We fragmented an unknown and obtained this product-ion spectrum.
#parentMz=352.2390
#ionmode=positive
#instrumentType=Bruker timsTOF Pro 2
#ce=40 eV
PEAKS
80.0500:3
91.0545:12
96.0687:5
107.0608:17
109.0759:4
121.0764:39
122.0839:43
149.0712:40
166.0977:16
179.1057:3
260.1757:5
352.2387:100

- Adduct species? [M+H]+
- Major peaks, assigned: 166.0977 C8H12N3O+, 149.0712 C8H9N2O+, 122.0839 C7H10N2+, 121.0764 C7H9N2+, 107.0608 C6H7N2+
- Deduce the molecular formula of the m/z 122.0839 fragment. C7H10N2+
- Identify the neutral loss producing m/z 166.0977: C14H18
- What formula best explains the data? C22H29N3O
- Functional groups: amide; benzene ring; imidazole
- In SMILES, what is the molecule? Cn1cncc1C1CC1C(=O)NCC1(Cc2ccccc2)CCCCC1
